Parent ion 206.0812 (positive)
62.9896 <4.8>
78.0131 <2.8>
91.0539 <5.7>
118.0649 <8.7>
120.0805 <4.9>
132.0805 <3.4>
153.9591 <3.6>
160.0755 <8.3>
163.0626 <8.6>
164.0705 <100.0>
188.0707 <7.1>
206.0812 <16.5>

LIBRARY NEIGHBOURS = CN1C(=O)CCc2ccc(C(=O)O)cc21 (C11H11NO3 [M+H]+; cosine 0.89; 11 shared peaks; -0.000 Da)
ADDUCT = [M+H]+
FORMULA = C11H11NO3
RDBE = 7
SMILES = CN1C(=O)CCc2cc(C(=O)O)ccc21
NAME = 1-methyl-2-oxo-1,2,3,4-tetrahydroquinoline-6-carboxylic acid
INSTRUMENT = Orbitrap ID-X
COLLISION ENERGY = NCE 45
